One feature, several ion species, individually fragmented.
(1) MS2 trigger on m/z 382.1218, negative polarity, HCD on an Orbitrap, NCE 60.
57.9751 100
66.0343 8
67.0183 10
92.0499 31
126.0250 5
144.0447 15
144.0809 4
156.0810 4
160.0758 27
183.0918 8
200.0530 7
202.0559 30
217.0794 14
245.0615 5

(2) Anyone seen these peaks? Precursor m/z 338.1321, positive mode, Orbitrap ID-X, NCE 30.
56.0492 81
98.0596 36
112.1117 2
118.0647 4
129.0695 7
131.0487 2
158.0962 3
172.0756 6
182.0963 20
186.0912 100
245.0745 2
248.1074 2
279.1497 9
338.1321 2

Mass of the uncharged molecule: 337.1236 from 382.1218 as [M+HCOO]-; 337.1248 from 338.1321 as [M+H]+.
Molecular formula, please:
C19H19N3OS
Formula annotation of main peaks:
from the [M+H]+ precursor, 279.1497 C18H19N2O+; 186.0912 C12H12NO+; 129.0695 C10H9+; 98.0596 C5H8NO+; 56.0492 C3H6N+
Putative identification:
1,6-dimethyl-N,4-diphenyl-2-thioxo-1,2,3,4-tetrahydropyrimidine-5-carboxamide
Deduced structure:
CC1=C(C(=O)Nc2ccccc2)C(c2ccccc2)NC(=S)N1C
